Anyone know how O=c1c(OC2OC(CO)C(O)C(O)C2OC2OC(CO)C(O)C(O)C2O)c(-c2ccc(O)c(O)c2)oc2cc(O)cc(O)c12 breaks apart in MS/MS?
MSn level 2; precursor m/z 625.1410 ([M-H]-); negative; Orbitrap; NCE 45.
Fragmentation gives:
30-100%: 300.0263
5-30%: 255.0291,271.0239,301.0340
0-5%: 151.0035,178.9983
